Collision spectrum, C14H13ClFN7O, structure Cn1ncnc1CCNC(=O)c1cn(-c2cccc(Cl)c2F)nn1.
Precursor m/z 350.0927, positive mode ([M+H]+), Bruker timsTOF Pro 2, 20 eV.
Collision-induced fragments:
110.0717	999	C5H8N3+
111.0802	29
137.0830	352
186.0110	61
195.9977	72
213.0233	615
225.0234	543
279.0536	29
322.0883	534
350.0926	666	C14H14ClFN7O+
